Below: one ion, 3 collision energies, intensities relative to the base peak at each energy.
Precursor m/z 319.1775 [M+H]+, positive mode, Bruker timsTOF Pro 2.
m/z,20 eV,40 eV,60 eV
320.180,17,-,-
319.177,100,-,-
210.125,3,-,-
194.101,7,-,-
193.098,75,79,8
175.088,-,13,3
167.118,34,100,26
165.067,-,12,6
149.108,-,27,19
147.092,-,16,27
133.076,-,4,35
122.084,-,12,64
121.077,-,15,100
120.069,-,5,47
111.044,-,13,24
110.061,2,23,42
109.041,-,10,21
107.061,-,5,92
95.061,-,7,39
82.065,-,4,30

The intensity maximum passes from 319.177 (C16H23N4O3+) at low energy to 121.077 (C7H9N2+) at high energy.
Identify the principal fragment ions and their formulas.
193.098 C10H13N2O2+; 175.088 C10H11N2O+; 167.118 C9H15N2O+; 165.067 C8H9N2O2+; 149.108 C9H13N2+; 147.092 C9H11N2+; 133.076 C8H9N2+; 122.084 C7H10N2+
From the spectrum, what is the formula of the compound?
C16H22N4O3
Canonical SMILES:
C1CCC(C(=O)NCc2cnc(CC)o2)C(c2nccn2C)O1
